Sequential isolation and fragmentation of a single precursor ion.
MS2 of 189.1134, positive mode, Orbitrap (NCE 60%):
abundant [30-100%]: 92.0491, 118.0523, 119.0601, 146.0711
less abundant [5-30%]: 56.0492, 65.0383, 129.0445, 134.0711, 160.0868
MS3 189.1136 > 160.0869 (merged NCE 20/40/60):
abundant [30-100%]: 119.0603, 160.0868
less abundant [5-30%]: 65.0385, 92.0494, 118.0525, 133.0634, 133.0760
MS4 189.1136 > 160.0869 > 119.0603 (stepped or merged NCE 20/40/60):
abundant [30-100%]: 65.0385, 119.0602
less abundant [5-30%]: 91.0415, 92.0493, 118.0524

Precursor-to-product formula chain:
C10H13N4+ -(CH3N)-> C9H10N3+ -(C2H3N)-> C7H7N2+
ADDUCT	[M+H]+
FORMULA	C10H12N4
SMILES	NC1CN(c2nc3ccccc3[nH]2)C1
